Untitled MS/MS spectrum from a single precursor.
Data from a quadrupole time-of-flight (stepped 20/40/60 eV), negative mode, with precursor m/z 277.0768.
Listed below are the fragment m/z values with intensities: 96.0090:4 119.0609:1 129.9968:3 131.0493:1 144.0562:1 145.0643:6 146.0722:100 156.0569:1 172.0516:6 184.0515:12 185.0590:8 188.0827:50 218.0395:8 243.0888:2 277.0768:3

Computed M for [M-H]-: 277.0768 + 1.0073 = 278.0841
10 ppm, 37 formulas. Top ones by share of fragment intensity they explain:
C12H14N4O2S +1.2 ppm, 100%
C10H19N2O3PS -4.8 ppm, 100%
C14H15ClN2O2 +6.7 ppm, 97%
C13H15N2O3P +7.4 ppm, 99%
Fragment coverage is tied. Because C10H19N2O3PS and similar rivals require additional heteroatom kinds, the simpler C12H14N4O2S is chosen (+1.2 ppm; RDBE 8).
So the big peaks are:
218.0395 C10H8N3OS-, loss of C2H5NO
188.0827 C10H10N3O-, loss of C2H3NOS
172.0516 C9H6N3O-, loss of C3H7NOS
146.0722 C8H8N3-, loss of C4H5NO2S
129.9968 C4H4NO2S-, loss of C8H9N3
For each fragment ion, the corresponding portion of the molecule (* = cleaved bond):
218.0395 *SCC(=O)Nc1ccc(C)c2cn[nH]c12
188.0827 *CC(=O)Nc1ccc(C)c2cn[nH]c12
172.0516 *C(=O)Nc1ccc(C)c2cn[nH]c12
146.0722 *Nc1ccc(C)c2cn[nH]c12
The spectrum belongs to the C12H14N4O2S compound Cc1ccc(NC(=O)CSCC(N)=O)c2[nH]ncc12.
